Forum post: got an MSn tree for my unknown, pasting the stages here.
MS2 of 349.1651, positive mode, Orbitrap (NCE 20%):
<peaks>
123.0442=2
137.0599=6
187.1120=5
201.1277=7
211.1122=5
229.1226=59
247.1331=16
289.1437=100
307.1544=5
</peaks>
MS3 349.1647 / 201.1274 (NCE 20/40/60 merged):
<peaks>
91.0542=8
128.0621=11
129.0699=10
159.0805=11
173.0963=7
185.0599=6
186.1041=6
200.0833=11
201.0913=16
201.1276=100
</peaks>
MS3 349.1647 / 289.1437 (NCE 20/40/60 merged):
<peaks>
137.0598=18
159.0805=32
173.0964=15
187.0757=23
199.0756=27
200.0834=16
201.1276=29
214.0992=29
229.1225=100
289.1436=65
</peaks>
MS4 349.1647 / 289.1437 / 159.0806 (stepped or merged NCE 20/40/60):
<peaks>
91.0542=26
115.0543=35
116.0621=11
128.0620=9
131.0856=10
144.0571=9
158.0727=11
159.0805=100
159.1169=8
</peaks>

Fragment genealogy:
C19H25O6+, minus C5H8O5 gives C14H17O+
C19H25O6+, minus C2H4O2 gives C17H21O4+, minus C6H10O3 gives C11H11O+
{"adduct": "[M+H]+", "formula": "C19H24O6", "class": "Sesquiterpenoids", "smiles": "CC(=O)OC1CCC(C)C2(C)C(OC(C)=O)c3c(C)coc3C(=O)C12"}
